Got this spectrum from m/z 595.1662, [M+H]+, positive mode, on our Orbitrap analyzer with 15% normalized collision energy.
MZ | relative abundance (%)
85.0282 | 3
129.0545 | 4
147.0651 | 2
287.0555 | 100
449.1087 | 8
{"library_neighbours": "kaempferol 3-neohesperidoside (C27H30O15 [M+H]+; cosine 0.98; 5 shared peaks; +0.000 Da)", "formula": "C27H30O15", "fragments": "449.1087 C21H21O11+, 287.0555 C15H11O6+, 129.0545 C6H9O3+, 85.0282 C4H5O2+", "class": "Flavonoid glycosides", "np_class": "Shikimates and Phenylpropanoids; Flavonoids", "smiles": "CC1OC(OC2C(Oc3cc(O)c4c(=O)c(O)c(-c5ccc(O)cc5)oc4c3)OC(CO)C(O)C2O)C(O)C(O)C1O", "name": "kaempferol-7-O-hexosyl(1-2)deoxyhexoside"}
